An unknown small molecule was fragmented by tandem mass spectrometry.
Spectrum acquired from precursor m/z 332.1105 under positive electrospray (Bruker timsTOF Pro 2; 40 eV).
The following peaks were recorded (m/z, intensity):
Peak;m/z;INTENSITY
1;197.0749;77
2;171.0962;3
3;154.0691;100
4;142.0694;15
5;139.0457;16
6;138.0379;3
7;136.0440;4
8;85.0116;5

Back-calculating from [M+H]+, 332.1105 - 1.0073 yields a neutral mass of 331.1032 Da.
Accurate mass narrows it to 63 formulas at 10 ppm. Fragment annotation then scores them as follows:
C13H19ClFN5S -0.4 ppm, 100%
C13H21N3O3S2 +2.4 ppm, 100%
C8H13F4N7O3 +4.9 ppm, 100%
C14H14FN7S +5.1 ppm, 100%
C11H18FN7S2 -5.1 ppm, 100%
NOTE: C13H21N3O3S2 and C8H13F4N7O3 tie on coverage -> reporting C13H21N3O3S2 (+2.4 ppm, RDBE 5)
Which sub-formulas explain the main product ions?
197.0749 C9H13N2OS+, loss of C4H9NO2S
171.0962 C8H15N2S+, loss of C5H7NO3S
154.0691 C8H12NS+, loss of C5H10N2O3S
142.0694 C7H12NS+, loss of C6H10N2O3S
139.0457 C7H9NS+, loss of C6H13N2O3S
138.0379 C7H8NS+, loss of C6H14N2O3S
136.0440 C4H10NO2S+, loss of C9H12N2OS
85.0116 C4H5S+, loss of C9H17N3O3S
Fragments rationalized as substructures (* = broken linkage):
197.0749 *C(=O)NCCc1csc(C(C)C)n1
171.0962 *NCCc1csc(C(C)C)n1
154.0691 *CCc1csc(C(C)C)n1
142.0694 *Cc1csc(C(C)C)n1
Structure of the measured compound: 1-(1,1-dioxo-1lambda6-thiolan-3-yl)-3-{2-[2-(propan-2-yl)-1,3-thiazol-4-yl]ethyl}urea, C13H21N3O3S2, CC(C)c1nc(CCNC(=O)NC2CCS(=O)(=O)C2)cs1.
